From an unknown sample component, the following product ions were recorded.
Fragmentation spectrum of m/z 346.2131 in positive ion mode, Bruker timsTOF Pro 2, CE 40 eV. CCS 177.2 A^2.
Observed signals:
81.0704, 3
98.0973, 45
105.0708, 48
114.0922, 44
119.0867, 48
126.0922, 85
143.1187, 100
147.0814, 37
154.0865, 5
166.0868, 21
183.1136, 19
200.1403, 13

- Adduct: [M+H]+
- Which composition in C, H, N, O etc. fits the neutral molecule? C19H27N3O3
- Candidate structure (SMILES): c1cc(CCC(=O)NCC(=O)N2CC(C(N)=O)CCC2C)ccc1C
